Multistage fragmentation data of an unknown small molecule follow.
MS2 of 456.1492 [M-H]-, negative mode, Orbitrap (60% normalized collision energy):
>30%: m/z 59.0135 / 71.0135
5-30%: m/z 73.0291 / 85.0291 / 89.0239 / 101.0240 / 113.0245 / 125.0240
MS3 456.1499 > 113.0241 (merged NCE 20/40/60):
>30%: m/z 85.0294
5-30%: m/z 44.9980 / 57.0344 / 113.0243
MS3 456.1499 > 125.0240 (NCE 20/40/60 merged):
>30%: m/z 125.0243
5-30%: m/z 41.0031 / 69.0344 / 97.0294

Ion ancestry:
C20H26NO11- -(C15H21NO8)-> C5H5O3-
C20H26NO11- -(C14H21NO8)-> C6H5O3-
Formula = C20H27NO11
Class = Organooxygen compounds / Carbohydrates and carbohydrate conjugates
Smiles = N#CC(OC1OC(COC2OC(CO)C(O)C(O)C2O)C(O)C(O)C1O)c1ccccc1
Reported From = Prunus armeniaca, Prunus persica, among others
